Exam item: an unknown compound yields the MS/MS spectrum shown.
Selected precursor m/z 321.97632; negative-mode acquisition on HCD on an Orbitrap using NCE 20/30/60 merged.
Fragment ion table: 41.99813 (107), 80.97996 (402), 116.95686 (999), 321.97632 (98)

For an [M-H]- ion, the uncharged species has mass 321.97632 + 1.0073 = 322.9836 Da.
Accurate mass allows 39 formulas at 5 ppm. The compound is C14H10ClNO2S2 (-1.7 ppm, 10 rings plus double bonds).
Key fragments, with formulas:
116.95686 C4H2ClS-, loss of C10H7NO2S
80.97996 C4HS-, loss of C10H8ClNO2S
41.99813 CNO-, loss of C13H9ClOS2; cyanate
Annotation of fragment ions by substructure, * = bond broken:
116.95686 *c1ccc(Cl)s1
80.97996 *c1ccsc1
ID: C(=O)(NCc1ccc(-c2ccsc2)o1)c1ccc(Cl)s1  FORMULA: C14H10ClNO2S2
